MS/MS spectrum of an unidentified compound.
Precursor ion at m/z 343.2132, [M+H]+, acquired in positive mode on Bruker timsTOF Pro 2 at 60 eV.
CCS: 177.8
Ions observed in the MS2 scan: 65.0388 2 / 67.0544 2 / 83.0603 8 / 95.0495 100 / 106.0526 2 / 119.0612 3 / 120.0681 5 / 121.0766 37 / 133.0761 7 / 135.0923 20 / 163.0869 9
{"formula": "C19H26N4O2", "smiles": "Cc1ccc(CNCC2CCC(=O)N(C3CC3)C2c2nccn2C)o1"}
